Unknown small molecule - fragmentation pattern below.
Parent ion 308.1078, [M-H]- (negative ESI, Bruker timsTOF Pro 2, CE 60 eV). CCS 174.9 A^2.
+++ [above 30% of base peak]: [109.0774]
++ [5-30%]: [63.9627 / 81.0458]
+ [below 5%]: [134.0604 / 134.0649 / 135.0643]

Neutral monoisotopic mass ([M-H]-): 308.1078 + 1.0073 = 309.1151 Da
39 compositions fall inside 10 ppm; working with C14H19N3O3S (+1.2 ppm; RDBE 7).
The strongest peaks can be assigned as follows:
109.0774 C6H9N2-, loss of C8H9NO3S
81.0458 C4H5N2-, loss of C10H13NO3S
63.9627 O2S-, loss of C14H18N3O
We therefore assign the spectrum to c1(NS(=O)(=O)c2cn(CC)c(C)n2)ccc(C)c(O)c1C, a compound of formula C14H19N3O3S.
